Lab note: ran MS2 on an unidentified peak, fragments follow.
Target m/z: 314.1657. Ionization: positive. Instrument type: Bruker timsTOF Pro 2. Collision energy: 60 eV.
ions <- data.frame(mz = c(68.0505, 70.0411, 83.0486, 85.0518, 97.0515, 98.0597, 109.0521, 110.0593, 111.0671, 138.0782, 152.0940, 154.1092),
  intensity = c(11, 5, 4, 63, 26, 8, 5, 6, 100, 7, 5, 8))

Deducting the [M+H]+ adduct from the precursor gives 314.1657 - 1.0073 = 313.1584 Da.
formula_candidates=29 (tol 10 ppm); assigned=C13H23N5O2S; error=+3.8 ppm; rdbe=5
Diagnostic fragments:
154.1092 C6H12N5+, loss of C7H12O2S
111.0671 C4H7N4+, loss of C9H17NO2S
97.0515 C3H5N4+, loss of C10H19NO2S
85.0518 C2H5N4+, loss of C11H19NO2S
68.0505 C4H6N+, loss of C9H18N4O2S
Proposed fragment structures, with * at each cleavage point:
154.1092 *N1CCN(c2nc[nH]n2)CC1
85.0518 *N(*)c1nc[nH]n1
What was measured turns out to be O=S(=O)(CC1CCCCC1)N1CCN(c2nc[nH]n2)CC1, i.e. C13H23N5O2S.
